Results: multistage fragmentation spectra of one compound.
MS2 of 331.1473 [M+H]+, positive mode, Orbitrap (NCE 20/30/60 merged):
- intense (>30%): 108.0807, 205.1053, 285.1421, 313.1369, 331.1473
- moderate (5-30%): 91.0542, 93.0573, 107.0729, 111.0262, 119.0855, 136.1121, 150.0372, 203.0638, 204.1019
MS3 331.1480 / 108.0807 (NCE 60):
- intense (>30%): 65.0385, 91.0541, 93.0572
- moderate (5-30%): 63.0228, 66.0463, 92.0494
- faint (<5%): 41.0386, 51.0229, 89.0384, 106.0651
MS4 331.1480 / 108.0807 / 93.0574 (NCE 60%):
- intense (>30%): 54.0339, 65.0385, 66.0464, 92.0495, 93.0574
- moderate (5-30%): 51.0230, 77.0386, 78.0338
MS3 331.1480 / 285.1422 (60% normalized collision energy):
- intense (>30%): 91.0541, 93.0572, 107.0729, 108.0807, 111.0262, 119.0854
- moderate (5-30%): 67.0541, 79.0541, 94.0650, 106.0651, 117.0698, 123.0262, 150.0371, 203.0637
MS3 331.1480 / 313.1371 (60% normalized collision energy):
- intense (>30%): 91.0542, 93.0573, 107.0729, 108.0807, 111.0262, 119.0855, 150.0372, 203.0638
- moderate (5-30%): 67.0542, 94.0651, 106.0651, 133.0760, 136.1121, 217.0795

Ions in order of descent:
C18H23N2O2S+, minus C11H13NO2S gives C7H10N+, minus CH3 gives C6H7N+
C18H23N2O2S+, minus CH2O2 gives C17H21N2S+
C18H23N2O2S+, minus H2O gives C18H21N2OS+
State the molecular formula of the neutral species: C18H22N2O2S
Class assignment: Benzene and substituted derivatives / Aniline and substituted anilines
Any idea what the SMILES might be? CCCC1CC(C)(c2csc(Nc3ccc(C)cc3)n2)OC1=O
